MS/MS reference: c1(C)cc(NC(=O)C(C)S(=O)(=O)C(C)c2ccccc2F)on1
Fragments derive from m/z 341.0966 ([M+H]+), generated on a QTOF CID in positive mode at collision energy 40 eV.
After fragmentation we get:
m/z;rel. int.;Annotation
77.039;9;C6H5+
82.029;5;C4H4NO+
83.061;13;C4H7N2+
84.045;83;C4H6NO+
84.081;3;
98.048;19;C4H6N2O+
99.056;12;C4H7N2O+
103.055;57;
109.045;2;C7H6F+
110.061;11;
114.057;3;
123.061;100;C8H8F+
155.082;22;
Ion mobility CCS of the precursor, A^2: 174.9
